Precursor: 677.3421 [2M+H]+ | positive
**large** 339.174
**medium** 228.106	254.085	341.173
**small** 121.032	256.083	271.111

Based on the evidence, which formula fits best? C17H26N2O3S
Compute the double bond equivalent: 6
Structure, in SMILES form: Cc1cc(C(=O)NC2CCCC2)ccc1NCCCS(C)(=O)=O
Instrument: Bruker timsTOF Pro 2
Collision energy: 20/40/60 eV combined
Collision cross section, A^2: 254.8
